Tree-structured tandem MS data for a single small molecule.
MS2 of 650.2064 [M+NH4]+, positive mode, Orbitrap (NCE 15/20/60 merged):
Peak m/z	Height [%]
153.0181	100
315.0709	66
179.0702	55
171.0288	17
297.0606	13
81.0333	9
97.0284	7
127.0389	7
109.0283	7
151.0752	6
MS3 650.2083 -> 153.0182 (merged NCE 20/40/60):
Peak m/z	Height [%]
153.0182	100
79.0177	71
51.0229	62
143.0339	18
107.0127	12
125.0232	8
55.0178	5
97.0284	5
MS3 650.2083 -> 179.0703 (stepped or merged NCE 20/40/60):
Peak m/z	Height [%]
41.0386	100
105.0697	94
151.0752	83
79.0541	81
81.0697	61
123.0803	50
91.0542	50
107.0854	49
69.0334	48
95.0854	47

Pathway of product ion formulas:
C30H36NO15+ -(C23H31NO11)-> C7H5O4+
C30H36NO15+ -(C20H25NO12)-> C10H11O3+
Molecular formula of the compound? C30H32O15. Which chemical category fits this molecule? Lipids and lipid-like molecules > Prenol lipids. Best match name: galloylpaeoniflorin. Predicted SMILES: CC12CC3(O)OC(O1)C1(COC(=O)c4ccccc4)C3CC21OC1OC(COC(=O)c2cc(O)c(O)c(O)c2)C(O)C(O)C1O. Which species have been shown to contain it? Paeonia lactiflora, Paeonia suffruticosa, Paeonia veitchii, Paeonia tenuifolia and others.
